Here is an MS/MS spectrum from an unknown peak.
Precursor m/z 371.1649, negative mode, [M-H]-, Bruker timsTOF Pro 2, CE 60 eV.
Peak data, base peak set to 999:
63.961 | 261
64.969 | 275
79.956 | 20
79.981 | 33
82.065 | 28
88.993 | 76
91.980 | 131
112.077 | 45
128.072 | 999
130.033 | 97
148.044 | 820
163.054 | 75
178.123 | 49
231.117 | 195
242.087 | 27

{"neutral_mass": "372.1719", "precursor_ion": "C17H27N2O5S-", "fragments": "231.117 C10H19N2O2S-, 148.044 C5H10NO2S-, 128.072 C6H10NO2-, 64.969 HO2S-, 63.961 O2S-", "formula": "C17H28N2O5S", "rdbe": "5", "groups": "carboxylic acid, amide, sulfonamide, piperidine", "smiles": "O=C(O)C1CCCN(S(=O)(=O)C2CCCN(C(=O)C3CCCC3)C2)C1", "name": "1-[(1-cyclopentanecarbonylpiperidin-3-yl)sulfonyl]piperidine-3-carboxylic acid"}
